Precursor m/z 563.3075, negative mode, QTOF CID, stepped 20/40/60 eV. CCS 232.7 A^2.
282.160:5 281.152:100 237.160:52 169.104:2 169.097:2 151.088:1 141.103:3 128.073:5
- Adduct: [2M-H]-
- What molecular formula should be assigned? C14H22N2O4
- Exam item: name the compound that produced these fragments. 2-{1-[2-(2-oxoazepan-1-yl)acetyl]pyrrolidin-2-yl}acetic acid
- In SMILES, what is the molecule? O=C(O)CC1CCCN1C(=O)CN1CCCCCC1=O
